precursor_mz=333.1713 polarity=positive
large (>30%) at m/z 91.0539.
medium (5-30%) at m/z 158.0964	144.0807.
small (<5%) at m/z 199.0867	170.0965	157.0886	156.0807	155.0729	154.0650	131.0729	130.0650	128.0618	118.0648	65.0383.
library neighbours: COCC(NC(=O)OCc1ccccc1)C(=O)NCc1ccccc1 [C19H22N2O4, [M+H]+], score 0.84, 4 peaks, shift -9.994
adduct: [M+H]+
formula: C20H20N4O
fragments: 91.0539 C7H7+
diagnostic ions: 91.0539 = benzyl/tropylium
groups: amide, benzene ring
smiles: Cc1ccc(-n2nnc(C(=O)NCc3ccccc3)c2C2CC2)cc1
instrument: Orbitrap ID-X
collision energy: NCE 60%
